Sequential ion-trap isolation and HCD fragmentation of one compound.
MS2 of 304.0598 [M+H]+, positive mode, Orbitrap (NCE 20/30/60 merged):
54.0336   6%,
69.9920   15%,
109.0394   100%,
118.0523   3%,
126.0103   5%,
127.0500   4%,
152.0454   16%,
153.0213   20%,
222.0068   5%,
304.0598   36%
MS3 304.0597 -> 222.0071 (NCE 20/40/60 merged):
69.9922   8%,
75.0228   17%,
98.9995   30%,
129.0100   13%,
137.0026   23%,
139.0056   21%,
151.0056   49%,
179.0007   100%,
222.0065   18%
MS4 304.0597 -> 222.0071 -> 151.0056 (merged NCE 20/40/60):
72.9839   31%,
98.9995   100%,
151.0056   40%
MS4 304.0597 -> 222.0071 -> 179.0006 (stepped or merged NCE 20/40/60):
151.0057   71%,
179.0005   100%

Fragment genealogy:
C13H11ClN5O2+ -(C4H6N2)-> C9H5ClN3O2+ -(C2HNO2)-> C7H4ClN2+
C13H11ClN5O2+ -(C4H6N2)-> C9H5ClN3O2+ -(CHNO)-> C8H4ClN2O+
{"formula": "C13H10ClN5O2", "smiles": "c1cnn(C)c1C(=O)Nc1nnc(-c2ccccc2Cl)o1"}
